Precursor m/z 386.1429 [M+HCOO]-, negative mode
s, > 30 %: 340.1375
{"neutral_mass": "341.1449", "formula": "C20H23NO2S", "precursor_ion": "C21H24NO4S-", "smiles": "CC(C)(C)c1ccc(SCC(=O)c2ccc(NC(C)=O)cc2)cc1", "name": "N-(4-{[(4-tert-butylphenyl)sulfanyl]acetyl}phenyl)acetamide", "instrument": "Orbitrap ID-X", "collision_energy": "20% (normalized)"}
